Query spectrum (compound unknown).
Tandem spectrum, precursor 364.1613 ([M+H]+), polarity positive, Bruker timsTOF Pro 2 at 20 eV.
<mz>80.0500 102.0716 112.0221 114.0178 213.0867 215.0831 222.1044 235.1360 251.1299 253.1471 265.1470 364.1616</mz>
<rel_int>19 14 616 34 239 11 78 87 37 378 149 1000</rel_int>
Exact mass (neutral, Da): 363.1529
Write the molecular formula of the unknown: C17H22FN5OS
Determine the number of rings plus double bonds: 9
Structure, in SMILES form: Cc1cnc(C(=O)N(C)CC2CC(F)CN2Cc2scnc2C)cn1
